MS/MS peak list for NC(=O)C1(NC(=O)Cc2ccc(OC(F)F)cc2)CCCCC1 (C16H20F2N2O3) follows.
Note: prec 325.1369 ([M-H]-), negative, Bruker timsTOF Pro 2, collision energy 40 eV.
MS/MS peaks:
106.043 16 C7H6O-
115.018 4 C8H3O-
132.021 10 C8H4O2-
132.026 4 C8H3FN-
141.104 100 C7H13N2O-
157.048 37 C8H7F2O-
167.083 38 C8H11N2O2-
183.027 21 C9H5F2O2-
CCS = 175.6
